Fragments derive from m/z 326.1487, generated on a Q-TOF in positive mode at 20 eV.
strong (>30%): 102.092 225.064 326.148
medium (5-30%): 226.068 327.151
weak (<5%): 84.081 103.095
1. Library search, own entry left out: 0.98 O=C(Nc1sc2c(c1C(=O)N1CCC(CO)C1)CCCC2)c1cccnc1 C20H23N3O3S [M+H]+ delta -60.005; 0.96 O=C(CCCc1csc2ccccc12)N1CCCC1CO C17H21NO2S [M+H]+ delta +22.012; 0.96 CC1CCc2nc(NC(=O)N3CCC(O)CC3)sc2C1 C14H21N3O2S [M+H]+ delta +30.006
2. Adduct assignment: [M+H]+
3. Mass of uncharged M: 325.1402
4. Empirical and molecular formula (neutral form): C16H18F3N3O
5. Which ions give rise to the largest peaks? 225.064 C11H8F3N2+; 102.092 C5H12NO+; 84.081 C5H10N+
6. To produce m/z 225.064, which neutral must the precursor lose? C5H11NO
7. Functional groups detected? alcohol, secondary amine, benzene ring, pyrazole, trifluoromethyl
8. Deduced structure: OC1CCC(NCc2c[nH]nc2-c2ccc(C(F)(F)F)cc2)C1
